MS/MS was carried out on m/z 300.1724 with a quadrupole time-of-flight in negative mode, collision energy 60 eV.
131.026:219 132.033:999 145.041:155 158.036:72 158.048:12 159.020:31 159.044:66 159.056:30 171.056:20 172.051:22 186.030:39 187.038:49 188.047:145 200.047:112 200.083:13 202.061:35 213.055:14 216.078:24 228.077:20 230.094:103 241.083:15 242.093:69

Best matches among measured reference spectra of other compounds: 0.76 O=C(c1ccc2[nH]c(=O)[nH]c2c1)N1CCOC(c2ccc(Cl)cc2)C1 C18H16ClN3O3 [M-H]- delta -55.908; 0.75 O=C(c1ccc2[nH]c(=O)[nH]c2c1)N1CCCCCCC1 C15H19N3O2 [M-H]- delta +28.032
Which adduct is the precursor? [M-H]-
Based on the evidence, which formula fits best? C17H23N3O2
Assigned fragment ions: 242.093 C13H12N3O2-, 230.094 C12H12N3O2-, 202.061 C10H8N3O2-, 200.047 C10H6N3O2-, 159.020 C8H3N2O2-, 145.041 C8H5N2O-, 132.033 C7H4N2O-, 131.026 C7H3N2O-
Proposed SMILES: CCCN(CC1CC1)C(=O)c1ccc2[nH]c(OCC)nc2c1
